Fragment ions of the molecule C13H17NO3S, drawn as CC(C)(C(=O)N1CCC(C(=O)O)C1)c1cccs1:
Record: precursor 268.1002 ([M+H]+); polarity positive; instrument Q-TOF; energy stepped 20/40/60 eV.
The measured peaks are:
m/z 85.011, 5% / 91.054, 2% / 97.011, 20% / 116.071, 4% / 125.042, 100% / 156.103, 6% / 268.101, 16%.
